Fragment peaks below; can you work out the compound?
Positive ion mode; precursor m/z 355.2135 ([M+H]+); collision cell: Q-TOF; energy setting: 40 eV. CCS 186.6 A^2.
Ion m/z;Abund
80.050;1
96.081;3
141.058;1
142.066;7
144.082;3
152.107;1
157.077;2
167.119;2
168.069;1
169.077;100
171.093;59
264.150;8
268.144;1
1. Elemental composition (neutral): C20H26N4O2
2. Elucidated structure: C(=O)(CC1(O)CCCN(Cc2ccc(-c3ccccn3)nc2)C1)N(C)C
3. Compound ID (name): 2-[1-({[2,2'-bipyridin]-5-yl}methyl)-3-hydroxypiperidin-3-yl]-N,N-dimethylacetamide
